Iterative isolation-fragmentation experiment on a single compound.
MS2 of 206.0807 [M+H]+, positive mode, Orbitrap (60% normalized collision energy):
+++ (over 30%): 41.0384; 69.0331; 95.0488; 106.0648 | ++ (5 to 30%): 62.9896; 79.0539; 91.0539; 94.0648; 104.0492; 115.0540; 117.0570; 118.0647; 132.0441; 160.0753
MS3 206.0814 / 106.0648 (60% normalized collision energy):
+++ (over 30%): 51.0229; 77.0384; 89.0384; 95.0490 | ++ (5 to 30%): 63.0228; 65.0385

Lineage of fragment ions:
C11H12NO3+, minus C4H4O3 gives C7H8N+
formula: C11H11NO3
smiles: O=C(O)c1ccc(N2CCCC2=O)cc1
name: 4-(2-Oxo-pyrrolidin-1-yl)-benzoic acid
